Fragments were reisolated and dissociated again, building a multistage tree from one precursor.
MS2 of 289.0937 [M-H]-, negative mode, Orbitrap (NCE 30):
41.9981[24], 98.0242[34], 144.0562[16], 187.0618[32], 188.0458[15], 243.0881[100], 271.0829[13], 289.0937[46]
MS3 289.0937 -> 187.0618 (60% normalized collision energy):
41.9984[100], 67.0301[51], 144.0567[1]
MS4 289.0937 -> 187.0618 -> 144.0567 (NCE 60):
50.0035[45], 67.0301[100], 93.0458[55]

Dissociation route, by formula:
C13H13N4O4- -(C4H6O3)-> C9H7N4O- -(CHNO)-> C8H6N3-
1. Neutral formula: C13H14N4O4
2. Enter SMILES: CC(O)(CNC(=O)c1ccc(-n2ccnc2)nc1)C(=O)O
